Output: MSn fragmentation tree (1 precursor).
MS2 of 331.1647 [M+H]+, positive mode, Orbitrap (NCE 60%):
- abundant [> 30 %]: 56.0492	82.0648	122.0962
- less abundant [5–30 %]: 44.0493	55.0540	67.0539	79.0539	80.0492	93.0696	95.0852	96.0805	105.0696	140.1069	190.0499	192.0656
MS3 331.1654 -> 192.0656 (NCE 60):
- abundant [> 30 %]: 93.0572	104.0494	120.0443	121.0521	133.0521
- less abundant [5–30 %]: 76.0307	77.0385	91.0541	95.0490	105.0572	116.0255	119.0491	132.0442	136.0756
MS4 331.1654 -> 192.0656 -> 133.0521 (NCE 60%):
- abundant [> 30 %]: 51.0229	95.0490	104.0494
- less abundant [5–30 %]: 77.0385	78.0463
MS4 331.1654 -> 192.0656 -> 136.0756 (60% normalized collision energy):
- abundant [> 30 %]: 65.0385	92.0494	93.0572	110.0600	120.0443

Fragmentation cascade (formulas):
C18H23N2O4+ -(C8H13NO)-> C10H10NO3+ -(C2H3O2)-> C8H7NO+
C18H23N2O4+ -(C8H13NO)-> C10H10NO3+ -(C2O2)-> C8H10NO+
Formula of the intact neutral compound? C18H22N2O4
Elucidated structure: C(CC(=O)Nc1ccc2oc(C(=O)OC)cc2c1)C1CCNCC1
